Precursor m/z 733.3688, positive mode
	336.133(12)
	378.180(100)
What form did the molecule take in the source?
[2M+Na]+
Which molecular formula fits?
C20H25N3O3
Suggested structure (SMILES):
CCN(Cc1cccc(NC(=O)c2ccc(OC(C)C)nc2)c1)C(C)=O
MS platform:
Bruker timsTOF Pro 2
Which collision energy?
stepped 20/40/60 eV
CCS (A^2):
275.4
